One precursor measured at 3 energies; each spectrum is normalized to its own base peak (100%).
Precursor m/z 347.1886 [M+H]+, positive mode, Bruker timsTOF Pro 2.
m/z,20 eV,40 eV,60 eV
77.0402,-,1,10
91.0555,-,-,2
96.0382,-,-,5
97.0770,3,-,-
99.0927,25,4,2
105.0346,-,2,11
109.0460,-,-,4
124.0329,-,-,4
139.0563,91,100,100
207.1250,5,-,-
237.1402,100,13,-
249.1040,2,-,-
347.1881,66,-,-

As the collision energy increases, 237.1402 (C13H18FN2O+) gives way to 139.0563 (C8H8FO+) as the dominant ion.
formula	C18H23FN4O2
smiles	COc1ccc(CN2CCN(Cc3nnc(C4CC4)o3)CC2)cc1F
